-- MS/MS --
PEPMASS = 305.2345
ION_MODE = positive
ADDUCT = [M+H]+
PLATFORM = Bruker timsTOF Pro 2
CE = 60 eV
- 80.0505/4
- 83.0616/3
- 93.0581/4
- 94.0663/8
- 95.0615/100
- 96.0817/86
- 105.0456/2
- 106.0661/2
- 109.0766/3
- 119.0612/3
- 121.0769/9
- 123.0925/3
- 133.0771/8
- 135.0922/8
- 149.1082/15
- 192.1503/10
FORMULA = C17H28N4O
SMILES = CC(C(=O)NC1CCCC1)N1CCC(c2ccnn2C)CC1
